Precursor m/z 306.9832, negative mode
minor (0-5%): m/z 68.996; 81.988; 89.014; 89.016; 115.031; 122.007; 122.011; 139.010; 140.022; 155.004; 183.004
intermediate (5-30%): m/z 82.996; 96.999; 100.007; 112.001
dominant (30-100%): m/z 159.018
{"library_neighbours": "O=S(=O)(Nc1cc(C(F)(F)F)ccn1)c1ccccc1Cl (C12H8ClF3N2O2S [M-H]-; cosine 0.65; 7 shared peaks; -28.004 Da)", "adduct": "[M-H]-", "formula": "C10H7F3N2O2S2", "precursor_ion": "C10H6F3N2O2S2-", "smiles": "O=S(=O)(Nc1cc(C(F)(F)F)ccn1)c1cccs1", "instrument": "Bruker timsTOF Pro 2", "collision_energy": "60 eV", "ccs": "156.5"}
